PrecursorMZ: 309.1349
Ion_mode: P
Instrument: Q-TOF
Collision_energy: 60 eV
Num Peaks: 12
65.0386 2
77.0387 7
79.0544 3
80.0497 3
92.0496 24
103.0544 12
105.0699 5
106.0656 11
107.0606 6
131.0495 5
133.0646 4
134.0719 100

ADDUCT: [M+H]+
FORMULA: C17H16N4O2
SMILES: NC(=O)c1ccc(CCC(=O)Nc2nc3ccccc3[nH]2)cc1
